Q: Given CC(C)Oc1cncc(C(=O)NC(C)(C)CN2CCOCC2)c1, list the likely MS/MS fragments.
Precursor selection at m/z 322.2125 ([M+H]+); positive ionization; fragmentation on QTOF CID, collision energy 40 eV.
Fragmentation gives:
235.145 45
193.098 100
181.097 6
164.071 10
163.087 3
142.123 57
139.051 28
127.100 4
122.024 43
121.040 14
112.076 2
96.045 3
94.029 11
86.061 11
Ion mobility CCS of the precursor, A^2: 185.6
